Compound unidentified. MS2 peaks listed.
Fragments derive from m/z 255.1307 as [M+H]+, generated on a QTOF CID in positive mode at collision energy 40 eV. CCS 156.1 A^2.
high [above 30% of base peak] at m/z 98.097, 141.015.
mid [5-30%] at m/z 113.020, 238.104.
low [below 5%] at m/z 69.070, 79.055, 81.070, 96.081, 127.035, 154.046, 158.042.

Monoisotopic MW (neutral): 254.1231. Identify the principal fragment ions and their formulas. 238.104 C13H14F2NO+; 141.015 C7H3F2O+; 113.020 C6H3F2+; 98.097 C6H12N+. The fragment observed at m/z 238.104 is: C13H14F2NO+. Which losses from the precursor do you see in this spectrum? H3N (ammonia) to 238.104. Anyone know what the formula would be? C13H16F2N2O. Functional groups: amide; secondary amine; benzene ring; piperidine; aryl fluoride. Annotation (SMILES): CC1CCNCC1NC(=O)c1cc(F)ccc1F.
